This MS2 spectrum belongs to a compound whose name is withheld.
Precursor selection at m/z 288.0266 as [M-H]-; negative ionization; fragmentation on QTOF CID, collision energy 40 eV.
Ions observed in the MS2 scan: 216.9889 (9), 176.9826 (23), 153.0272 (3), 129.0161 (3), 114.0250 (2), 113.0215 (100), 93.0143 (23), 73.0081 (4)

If [M-H]- is correct, the neutral compound is 288.0266 + 1.0073 = 289.0339 Da.
Accurate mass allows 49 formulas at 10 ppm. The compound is C10H9F2N3O3S (+2.1 ppm, 7 rings plus double bonds).
Taking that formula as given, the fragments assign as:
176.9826 C6H3F2O2S-, loss of C4H5N3O
113.0215 C6H3F2-, loss of C4H5N3O3S
93.0143 C6H2F-, loss of C4H6FN3O3S
73.0081 C6H-, loss of C4H7F2N3O3S
Suggested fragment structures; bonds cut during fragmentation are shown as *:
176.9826 *S(=O)(=O)c1cc(F)cc(F)c1
113.0215 *c1cc(F)cc(F)c1
Identified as N-(5-ethyl-1,2,4-oxadiazol-3-yl)-3,5-difluorobenzene-1-sulfonamide (C10H9F2N3O3S); SMILES: CCc1nc(NS(=O)(=O)c2cc(F)cc(F)c2)no1
